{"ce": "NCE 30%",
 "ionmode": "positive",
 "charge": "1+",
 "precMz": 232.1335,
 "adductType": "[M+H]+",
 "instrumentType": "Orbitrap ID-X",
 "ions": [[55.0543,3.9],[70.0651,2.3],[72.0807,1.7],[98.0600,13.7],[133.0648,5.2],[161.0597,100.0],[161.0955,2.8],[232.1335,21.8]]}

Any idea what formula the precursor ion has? C14H18NO2+. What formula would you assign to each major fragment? 161.0597 C10H9O2+, 133.0648 C9H9O+, 98.0600 C5H8NO+, 55.0543 C4H7+. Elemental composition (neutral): C14H17NO2. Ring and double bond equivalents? 7. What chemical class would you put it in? Phenylpropanoids and polyketides > Cinnamic acids and derivatives. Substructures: amide, methoxy, benzene ring, pyrrolidine. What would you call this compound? Piperlotine A. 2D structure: COc1ccc(C=CC(=O)N2CCCC2)cc1.
